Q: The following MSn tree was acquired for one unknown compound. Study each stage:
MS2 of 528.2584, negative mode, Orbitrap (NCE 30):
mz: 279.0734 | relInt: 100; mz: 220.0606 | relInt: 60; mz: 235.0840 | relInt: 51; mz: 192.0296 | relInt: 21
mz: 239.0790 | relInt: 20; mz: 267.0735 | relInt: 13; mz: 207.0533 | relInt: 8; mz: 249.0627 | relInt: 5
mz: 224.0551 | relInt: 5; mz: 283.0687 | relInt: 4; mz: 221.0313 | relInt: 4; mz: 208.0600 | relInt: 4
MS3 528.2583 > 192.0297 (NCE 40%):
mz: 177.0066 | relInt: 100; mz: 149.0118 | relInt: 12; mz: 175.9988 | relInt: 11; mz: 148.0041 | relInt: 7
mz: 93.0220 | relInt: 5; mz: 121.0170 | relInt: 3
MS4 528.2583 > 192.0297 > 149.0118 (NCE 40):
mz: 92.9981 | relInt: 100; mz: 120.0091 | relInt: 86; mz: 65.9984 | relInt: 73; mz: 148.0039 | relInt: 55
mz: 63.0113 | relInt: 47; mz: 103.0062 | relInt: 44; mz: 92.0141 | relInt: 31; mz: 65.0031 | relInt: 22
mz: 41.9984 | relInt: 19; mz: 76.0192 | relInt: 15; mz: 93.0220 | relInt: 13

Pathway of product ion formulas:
C29H38NO8- -(C20H32O4)-> C9H6NO4- -(C2H3O)-> C7H3NO3-
Precursor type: [M-H]-
What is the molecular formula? C29H39NO8
Connectivity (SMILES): COc1cc2c(c(O)c1OCC=C(C)CCC=C(C)CCC=C(C)C)CN(C(CCC(=O)O)C(=O)O)C2=O
